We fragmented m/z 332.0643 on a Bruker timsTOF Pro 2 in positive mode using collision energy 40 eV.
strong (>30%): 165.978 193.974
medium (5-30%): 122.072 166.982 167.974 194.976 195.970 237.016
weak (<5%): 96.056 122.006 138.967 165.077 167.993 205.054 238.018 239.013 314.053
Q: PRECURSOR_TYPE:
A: [M+H]+
Q: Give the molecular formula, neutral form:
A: C14H13N5OS2
Q: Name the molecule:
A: N-{2-[(pyrimidin-2-yl)amino]ethyl}-2-(thiophen-2-yl)-1,3-thiazole-5-carboxamide
Q: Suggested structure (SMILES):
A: O=C(NCCNc1ncccn1)c1cnc(-c2cccs2)s1
